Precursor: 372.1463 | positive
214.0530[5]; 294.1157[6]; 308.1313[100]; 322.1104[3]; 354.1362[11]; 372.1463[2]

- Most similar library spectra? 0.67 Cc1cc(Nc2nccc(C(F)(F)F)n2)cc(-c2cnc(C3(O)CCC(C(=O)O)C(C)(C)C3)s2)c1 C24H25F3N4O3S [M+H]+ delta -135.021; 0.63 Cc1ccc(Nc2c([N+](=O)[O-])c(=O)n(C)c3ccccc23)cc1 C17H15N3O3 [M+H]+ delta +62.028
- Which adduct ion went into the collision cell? [M+H]+
- Formula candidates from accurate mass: C18H26FNO2S2 (+0.3 ppm), C16H20F3N5S (-0.3 ppm), C17H25NO6S (-3.3 ppm), C21H25NOS2 (+3.4 ppm), C16H18ClN9 (+4.5 ppm); 39 CHNOPSFCl formulas within 5 ppm
- Neutral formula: C17H25NO6S
- Assigned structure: COCc1cccc(S(=O)(=O)N2CCC(O)(C(C)(C)C(=O)O)CC2)c1
- Which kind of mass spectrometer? Orbitrap ID-X
- CE: NCE 15%
